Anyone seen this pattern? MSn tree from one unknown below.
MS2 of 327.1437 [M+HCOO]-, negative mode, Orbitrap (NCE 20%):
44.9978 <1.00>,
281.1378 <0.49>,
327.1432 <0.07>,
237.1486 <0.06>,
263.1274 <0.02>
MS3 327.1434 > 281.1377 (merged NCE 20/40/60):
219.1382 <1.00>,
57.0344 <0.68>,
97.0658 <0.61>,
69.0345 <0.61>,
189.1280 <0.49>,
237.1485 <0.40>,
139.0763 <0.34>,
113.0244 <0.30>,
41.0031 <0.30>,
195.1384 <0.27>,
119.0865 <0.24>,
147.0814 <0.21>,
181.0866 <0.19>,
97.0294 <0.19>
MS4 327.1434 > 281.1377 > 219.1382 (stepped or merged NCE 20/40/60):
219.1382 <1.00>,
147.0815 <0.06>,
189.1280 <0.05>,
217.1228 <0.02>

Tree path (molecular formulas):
C16H23O7- -(CH2O2)-> C15H21O5- -(CH2O3)-> C14H19O2-
{"formula": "C15H22O5", "class": "Terpene lactones", "smiles": "CC1(CO)CC2C(O)C3=C(CC(C)(O)C2C1)C(=O)OC3", "name": "Lactarorufin B"}
